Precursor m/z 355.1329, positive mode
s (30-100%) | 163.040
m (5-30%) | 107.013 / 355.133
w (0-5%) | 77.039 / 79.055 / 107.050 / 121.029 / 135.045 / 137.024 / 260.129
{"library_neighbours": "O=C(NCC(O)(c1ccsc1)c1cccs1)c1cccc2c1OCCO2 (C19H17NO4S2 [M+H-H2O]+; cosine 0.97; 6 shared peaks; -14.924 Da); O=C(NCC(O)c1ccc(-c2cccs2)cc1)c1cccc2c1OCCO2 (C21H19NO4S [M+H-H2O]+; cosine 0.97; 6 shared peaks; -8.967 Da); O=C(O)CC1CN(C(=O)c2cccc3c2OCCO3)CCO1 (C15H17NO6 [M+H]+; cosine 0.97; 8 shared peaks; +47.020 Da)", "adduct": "[M+H]+", "candidate_formulas": "C16H22N2O5S (+1.9 ppm), C21H19FO4 (-3.1 ppm), C10H20F5N4O2P (+3.4 ppm), C14H24FO7P (+3.5 ppm), C12H13F3N10 (-5.8 ppm); 89 CHNOPSFCl formulas within 10 ppm", "formula": "C16H22N2O5S", "precursor_ion": "C16H23N2O5S+", "fragments": "163.040 C9H7O3+, 107.050 C7H7O+, 107.013 C6H3O2+", "smiles": "CS(=O)(=O)NC1CCCC1CNC(=O)c1cccc2c1OCCO2", "instrument": "Bruker timsTOF Pro 2", "collision_energy": "20/40/60 eV combined", "ccs": "179.6"}
